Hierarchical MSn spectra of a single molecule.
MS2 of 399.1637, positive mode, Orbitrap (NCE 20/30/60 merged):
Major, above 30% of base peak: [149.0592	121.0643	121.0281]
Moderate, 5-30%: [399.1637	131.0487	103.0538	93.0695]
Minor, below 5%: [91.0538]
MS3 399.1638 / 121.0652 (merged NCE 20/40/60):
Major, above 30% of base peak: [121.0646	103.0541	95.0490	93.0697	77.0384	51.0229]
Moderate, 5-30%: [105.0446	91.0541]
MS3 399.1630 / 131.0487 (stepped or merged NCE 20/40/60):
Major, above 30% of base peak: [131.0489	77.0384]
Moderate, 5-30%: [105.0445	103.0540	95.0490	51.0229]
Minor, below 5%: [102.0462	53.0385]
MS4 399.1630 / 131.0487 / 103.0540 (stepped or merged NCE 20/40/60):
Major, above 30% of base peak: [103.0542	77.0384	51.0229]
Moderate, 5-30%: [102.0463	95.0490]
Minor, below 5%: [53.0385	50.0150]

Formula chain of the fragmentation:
C18H22F3N4O3+, minus C10H13F3N4O2 gives C8H9O+
C18H22F3N4O3+, minus C9H15F3N4O2 gives C9H7O+, minus CO gives C8H7+
1. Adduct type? [M+H]+
2. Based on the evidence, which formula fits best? C18H21F3N4O3
3. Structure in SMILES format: CCOc1ccccc1C(=O)N1CCC(n2nc(C(F)(F)F)n(C)c2=O)CC1
